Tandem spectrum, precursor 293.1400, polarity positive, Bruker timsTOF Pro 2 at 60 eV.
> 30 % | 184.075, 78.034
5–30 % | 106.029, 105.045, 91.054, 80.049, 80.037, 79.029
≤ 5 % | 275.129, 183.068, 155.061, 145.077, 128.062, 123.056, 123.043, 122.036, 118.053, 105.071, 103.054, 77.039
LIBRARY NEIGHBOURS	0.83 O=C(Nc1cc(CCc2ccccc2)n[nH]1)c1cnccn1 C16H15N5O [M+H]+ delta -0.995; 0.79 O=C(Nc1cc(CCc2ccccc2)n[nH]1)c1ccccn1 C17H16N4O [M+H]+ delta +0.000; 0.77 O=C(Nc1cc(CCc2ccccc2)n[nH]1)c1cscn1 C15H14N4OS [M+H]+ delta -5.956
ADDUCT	[M+H]+
FORMULA	C17H16N4O
FRAGMENTS	106.029 C6H4NO+; 105.071 C8H9+; 105.045 C6H5N2+; 91.054 C7H7+; 80.049 C5H6N+; 80.037 C4H4N2+; 79.029 C4H3N2+; 78.034 C5H4N+
GROUPS	amide; benzene ring; pyridine; pyrazole
SMILES	O=C(Nc1cc(CCc2ccccc2)n[nH]1)c1cccnc1
